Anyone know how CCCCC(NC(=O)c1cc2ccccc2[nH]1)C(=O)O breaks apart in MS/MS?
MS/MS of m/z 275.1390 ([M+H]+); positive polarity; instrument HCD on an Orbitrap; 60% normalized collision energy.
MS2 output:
89.0381 38
116.0491 27
144.0441 100
